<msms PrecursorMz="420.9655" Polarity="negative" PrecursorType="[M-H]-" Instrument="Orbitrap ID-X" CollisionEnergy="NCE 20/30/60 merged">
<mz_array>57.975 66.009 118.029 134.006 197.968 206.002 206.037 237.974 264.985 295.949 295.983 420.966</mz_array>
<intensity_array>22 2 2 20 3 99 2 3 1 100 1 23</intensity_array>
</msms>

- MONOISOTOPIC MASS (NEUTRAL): 421.9733
- Provide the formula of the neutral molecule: C16H11ClN4O2S3
- Give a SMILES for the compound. O=S1(=O)N=C(Nc2nnc(SCc3ccccc3Cl)s2)c2ccccc21
